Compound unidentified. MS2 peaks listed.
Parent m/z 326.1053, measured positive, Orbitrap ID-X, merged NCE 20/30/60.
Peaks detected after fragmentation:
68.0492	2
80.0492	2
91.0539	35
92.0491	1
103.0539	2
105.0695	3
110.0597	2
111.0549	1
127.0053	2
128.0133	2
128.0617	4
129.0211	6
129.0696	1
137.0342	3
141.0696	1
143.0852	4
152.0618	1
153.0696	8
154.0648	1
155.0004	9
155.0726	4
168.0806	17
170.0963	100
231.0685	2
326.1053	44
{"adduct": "[M+H]+", "neutral_mass": "325.0982", "precursor_ion": "C18H17ClN3O+", "fragments": "170.0963 C12H12N+, 168.0806 C12H10N+, 155.0004 C6H4ClN2O+, 153.0696 C12H9+, 129.0211 C5H6ClN2+, 91.0539 C7H7+", "diagnostic_ions": "91.0539 = benzyl/tropylium", "formula": "C18H16ClN3O", "rdbe": "12", "groups": "amide; benzene ring; pyridine; aryl chloride", "smiles": "O=C(Nc1ccc(Cl)nc1)C(Cc1ccccc1)n1cccc1"}
